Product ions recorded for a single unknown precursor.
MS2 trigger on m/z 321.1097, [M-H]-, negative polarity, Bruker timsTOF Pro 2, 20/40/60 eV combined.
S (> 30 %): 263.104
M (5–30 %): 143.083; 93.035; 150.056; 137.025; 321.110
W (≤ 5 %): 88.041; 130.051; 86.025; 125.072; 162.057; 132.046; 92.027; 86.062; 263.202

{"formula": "C15H18N2O6", "smiles": "CNC(=O)C1CN(C(=O)c2ccc(OCC(=O)O)cc2)CCO1"}
